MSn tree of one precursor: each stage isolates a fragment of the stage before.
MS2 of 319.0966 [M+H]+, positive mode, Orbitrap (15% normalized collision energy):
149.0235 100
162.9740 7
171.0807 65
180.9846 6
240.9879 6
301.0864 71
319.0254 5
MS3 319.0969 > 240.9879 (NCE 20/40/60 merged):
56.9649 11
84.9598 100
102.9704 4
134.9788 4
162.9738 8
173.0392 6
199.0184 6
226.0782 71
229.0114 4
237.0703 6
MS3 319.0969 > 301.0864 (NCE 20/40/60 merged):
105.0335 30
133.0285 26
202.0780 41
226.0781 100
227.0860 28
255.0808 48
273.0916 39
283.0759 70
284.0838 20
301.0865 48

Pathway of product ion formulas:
C20H15O4+ -(H2O)-> C20H13O3+
Neutral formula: C20H14O4
Please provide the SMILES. O=C(O)c1ccccc1C(=O)c1ccc(O)c(-c2ccccc2)c1
Name: Fendizoic acid
